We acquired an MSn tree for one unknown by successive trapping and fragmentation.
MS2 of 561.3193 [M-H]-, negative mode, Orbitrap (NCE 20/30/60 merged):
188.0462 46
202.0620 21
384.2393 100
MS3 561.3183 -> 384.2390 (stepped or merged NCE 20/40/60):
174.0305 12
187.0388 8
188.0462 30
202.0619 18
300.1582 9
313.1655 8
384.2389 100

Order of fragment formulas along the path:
C31H41N6O4- -(C10H11NO2)-> C21H30N5O2-
Q: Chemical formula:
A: C31H42N6O4
Q: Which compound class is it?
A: Diazinanes / Piperazines
Q: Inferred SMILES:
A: c1(OC(C)C)ccc(NC(=O)N2CCN(c3ncnc4cc(OCCCN5CCCCC5)c(OC)cc34)CC2)cc1
Q: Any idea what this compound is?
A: Tandutinib
